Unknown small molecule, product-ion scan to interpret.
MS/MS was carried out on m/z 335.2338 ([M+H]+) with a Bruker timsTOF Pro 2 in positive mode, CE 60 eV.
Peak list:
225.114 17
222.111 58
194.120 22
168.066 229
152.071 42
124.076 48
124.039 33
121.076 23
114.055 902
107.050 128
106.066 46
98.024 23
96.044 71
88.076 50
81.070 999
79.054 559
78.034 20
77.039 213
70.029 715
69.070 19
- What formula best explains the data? C19H30N2O3
- SMILES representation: CC(CCC1CC1)NC(=O)C1CC=CCC1C(=O)N1CCOCC1
